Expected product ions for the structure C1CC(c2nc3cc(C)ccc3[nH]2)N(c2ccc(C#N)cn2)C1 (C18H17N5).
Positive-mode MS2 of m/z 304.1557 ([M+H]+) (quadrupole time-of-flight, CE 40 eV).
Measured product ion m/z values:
strong (>30%): 172.087 [C10H10N3+] 185.108 [C12H13N2+]
medium (5-30%): 103.030 [C6H3N2+] 130.041 [C7H4N3+] 133.076 [C8H9N2+] 157.064 [C9H7N3+] 170.084 [C11H10N2+] 183.092 [C12H11N2+]
Ion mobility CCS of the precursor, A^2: 177.7
